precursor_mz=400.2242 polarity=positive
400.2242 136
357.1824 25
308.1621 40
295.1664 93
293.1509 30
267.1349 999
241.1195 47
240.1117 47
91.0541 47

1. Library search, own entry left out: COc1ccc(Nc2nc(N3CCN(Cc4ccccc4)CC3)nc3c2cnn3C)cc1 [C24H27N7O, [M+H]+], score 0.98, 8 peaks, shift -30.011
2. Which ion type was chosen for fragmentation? [M+H]+
3. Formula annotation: C23H25N7
4. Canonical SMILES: Cn1ncc2c(Nc3ccccc3)nc(N3CCN(Cc4ccccc4)CC3)nc21
5. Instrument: Orbitrap ID-X
6. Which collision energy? NCE 30%
